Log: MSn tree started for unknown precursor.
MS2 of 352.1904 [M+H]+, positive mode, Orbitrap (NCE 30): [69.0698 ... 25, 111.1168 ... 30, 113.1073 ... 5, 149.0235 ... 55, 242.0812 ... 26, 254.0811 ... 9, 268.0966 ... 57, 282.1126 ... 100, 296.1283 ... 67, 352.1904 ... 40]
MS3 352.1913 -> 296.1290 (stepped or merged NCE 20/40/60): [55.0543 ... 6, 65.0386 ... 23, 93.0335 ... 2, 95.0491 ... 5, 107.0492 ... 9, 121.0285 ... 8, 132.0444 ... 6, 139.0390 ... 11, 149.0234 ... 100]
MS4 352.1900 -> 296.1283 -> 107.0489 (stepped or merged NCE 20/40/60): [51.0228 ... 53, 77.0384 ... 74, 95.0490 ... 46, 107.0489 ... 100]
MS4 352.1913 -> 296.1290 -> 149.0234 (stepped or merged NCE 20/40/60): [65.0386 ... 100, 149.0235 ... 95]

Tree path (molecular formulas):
C22H26NO3+ -(C4H8)-> C18H18NO3+ -(C11H11NO2)-> C7H7O+
C22H26NO3+ -(C4H8)-> C18H18NO3+ -(C10H13N)-> C8H5O3+
{"formula": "C22H25NO3", "class": "Benzenoids / Tetralins", "smiles": "CC1(C)CCC(C)(C)c2cc(NC(=O)c3ccc(C(=O)O)cc3)ccc21", "name": "Tamibarotene"}
